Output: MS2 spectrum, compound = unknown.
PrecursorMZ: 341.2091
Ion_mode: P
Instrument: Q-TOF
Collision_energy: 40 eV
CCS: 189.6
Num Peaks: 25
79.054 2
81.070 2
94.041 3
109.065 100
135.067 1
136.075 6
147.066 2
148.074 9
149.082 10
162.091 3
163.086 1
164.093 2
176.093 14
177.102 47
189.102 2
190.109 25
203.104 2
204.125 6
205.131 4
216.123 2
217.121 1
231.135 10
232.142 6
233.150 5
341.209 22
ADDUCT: [M+H]+
FORMULA: C18H24N6O
SMILES: CCc1ccc(CN2CCN(c3nc(C)nc4c3cnn4C)CC2)o1
